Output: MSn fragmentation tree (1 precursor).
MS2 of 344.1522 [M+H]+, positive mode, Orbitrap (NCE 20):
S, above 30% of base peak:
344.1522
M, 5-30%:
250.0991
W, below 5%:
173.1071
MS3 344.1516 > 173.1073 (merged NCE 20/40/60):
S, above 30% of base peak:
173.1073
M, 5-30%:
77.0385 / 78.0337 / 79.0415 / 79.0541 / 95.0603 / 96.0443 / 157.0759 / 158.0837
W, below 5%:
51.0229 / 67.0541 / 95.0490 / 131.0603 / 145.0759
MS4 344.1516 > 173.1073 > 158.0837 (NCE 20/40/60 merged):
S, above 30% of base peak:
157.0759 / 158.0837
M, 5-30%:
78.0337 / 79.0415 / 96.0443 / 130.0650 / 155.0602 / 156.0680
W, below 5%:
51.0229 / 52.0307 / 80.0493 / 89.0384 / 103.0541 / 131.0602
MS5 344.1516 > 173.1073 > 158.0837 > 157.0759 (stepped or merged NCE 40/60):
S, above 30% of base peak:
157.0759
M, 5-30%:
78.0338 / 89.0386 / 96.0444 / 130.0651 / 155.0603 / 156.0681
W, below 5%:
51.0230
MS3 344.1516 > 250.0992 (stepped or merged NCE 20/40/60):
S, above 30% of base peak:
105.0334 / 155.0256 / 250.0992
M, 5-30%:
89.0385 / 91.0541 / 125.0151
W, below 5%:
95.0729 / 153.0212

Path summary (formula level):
C19H23ClN3O+ -(C8H10ClNO)-> C11H13N2+ -(CH3)-> C10H10N2+ -(H)-> C10H9N2+
C19H23ClN3O+ -(C5H6N2)-> C14H17ClNO+
Assigned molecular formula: C19H22ClN3O. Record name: 2-{1-[(2-chloro-3-methoxyphenyl)methyl]-octahydropyrrolo[2,3-c]pyrrol-5-yl}pyridine. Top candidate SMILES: COc1cccc(CN2CCC3CN(c4ccccn4)CC32)c1Cl.
